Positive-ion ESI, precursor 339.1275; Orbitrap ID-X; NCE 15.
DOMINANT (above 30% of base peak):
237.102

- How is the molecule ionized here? [M+H]+
- Candidate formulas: C18H24ClO2P (-0.1 ppm), C18H18N4OS (+0.3 ppm), C14H21ClF2N2O3 (-1.9 ppm), C10H22N6O3S2 (+2.2 ppm), C16H25Cl2FO2 (-4.0 ppm); 37 CHNOPSFCl formulas within 5 ppm
- Proposed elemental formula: C18H18N4OS
- Interpreted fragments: 237.102 C15H13N2O+
- What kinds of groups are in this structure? benzene ring; pyrimidine
- Structure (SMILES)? CCNC(=S)Nn1c(-c2ccc(C)cc2)nc2ccccc2c1=O
